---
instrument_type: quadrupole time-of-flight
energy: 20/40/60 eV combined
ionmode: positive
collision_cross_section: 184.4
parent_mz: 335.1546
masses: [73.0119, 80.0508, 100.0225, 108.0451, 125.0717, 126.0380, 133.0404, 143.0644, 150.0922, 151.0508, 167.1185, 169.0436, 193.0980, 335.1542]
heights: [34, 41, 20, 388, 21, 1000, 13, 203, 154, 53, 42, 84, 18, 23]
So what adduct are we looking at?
[M+H]+
Which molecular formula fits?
C16H22N4O2S
Any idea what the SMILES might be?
CCCOc1ccc(CNC(=O)NC(C)c2nc(C)cs2)cn1
